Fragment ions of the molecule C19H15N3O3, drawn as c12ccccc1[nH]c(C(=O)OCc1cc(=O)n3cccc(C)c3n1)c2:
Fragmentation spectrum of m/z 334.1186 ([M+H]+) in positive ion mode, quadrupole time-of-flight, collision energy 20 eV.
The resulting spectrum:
334.1191 78
191.0823 50
173.0717 7
144.0453 100
